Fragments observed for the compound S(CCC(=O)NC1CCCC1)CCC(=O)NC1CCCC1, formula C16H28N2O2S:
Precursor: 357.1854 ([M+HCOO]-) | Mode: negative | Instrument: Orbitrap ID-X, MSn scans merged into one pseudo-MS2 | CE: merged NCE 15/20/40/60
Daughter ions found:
41.0031 2
44.9976 100
58.0297 8
126.0924 10
172.0798 32
311.1785 5
357.1844 21
